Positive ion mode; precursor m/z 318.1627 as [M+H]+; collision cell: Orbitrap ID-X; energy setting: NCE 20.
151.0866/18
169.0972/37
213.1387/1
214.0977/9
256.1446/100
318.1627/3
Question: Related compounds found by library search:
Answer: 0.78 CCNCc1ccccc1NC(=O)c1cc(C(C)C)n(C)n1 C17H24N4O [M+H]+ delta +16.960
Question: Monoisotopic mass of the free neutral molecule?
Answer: 317.1562
Question: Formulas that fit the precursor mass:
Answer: C15H25FNO3P (-0.6 ppm), C14H21F2N3O3 (+1.0 ppm), C17H23N3OS (-2.4 ppm), C13H26ClF2NO3 (-4.7 ppm); 16 CHNOPSFCl formulas within 5 ppm
Question: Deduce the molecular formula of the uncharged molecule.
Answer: C17H23N3OS
Question: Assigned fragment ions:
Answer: 256.1446 C15H18N3O+, 214.0977 C12H12N3O+, 151.0866 C8H11N2O+
Question: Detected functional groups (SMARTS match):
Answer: amide, thioether, benzene ring, pyrazole
Question: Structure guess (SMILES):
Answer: CCSCc1cccc(NC(=O)c2cc(C(C)C)n(C)n2)c1
